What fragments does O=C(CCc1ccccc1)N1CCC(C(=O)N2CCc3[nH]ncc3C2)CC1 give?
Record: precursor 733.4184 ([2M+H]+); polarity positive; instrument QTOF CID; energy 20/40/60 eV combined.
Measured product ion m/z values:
mid-size peaks, 5-30%: 112.075 [C6H10NO+],235.156 [C12H19N4O+]
big peaks, 30-100%: 367.213 [C21H27N4O2+]
Ion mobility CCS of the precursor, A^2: 269.6
